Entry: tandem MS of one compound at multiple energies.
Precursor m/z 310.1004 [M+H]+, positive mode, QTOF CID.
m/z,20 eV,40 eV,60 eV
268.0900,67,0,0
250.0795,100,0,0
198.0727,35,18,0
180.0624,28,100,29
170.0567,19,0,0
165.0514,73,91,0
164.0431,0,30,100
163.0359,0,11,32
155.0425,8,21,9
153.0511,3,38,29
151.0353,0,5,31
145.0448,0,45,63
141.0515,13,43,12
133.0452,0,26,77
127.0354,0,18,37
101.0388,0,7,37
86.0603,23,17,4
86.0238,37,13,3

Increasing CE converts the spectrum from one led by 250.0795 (C12H10F2N3O+) to one led by 164.0431 (C10H6F2+).
FRAGMENTS	268.0900 C12H12F2N3O2+, 250.0795 C12H10F2N3O+, 198.0727 C10H10F2NO+, 180.0624 C10H8F2N+, 170.0567 C6H8N3O3+, 165.0514 C10H7F2+, 164.0431 C10H6F2+, 163.0359 C10H5F2+
FORMULA	C14H13F2N3O3
SMILES	Cc1nc(C(=O)N2CC(O)CC2c2ccc(F)c(F)c2)no1
